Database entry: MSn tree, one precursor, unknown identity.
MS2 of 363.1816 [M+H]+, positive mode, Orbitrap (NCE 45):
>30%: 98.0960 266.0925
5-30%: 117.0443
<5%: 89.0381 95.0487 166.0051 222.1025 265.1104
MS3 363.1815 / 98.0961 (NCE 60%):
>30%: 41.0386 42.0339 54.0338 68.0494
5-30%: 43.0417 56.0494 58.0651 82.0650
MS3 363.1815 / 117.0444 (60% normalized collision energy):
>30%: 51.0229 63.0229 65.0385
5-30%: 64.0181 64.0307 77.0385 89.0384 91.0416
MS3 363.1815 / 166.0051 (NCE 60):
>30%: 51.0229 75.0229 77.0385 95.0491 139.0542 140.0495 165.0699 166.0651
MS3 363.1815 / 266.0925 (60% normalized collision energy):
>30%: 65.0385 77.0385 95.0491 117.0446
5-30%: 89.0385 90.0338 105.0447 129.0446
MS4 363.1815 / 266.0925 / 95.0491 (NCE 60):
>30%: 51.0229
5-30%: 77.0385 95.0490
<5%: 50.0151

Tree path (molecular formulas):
C21H23N4O2+, minus C15H11N3O2 gives C6H12N+
C21H23N4O2+, minus C6H11N gives C15H12N3O2+, minus C9H5N3O gives C6H7O+
Assigned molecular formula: C21H22N4O2. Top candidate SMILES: CC1CN(C(=O)c2nc(-c3ccccc3)n(-c3ccccc3)n2)CC(C)O1.
